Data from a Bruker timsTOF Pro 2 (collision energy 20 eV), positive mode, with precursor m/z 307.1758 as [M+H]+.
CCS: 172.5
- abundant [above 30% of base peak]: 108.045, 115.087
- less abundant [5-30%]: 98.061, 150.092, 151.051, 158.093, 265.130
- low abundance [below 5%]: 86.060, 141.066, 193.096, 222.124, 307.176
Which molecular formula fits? C15H22N4O3. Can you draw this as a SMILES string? CC(C)Oc1ncccc1CNC(=O)N1CCC(C(N)=O)C1.
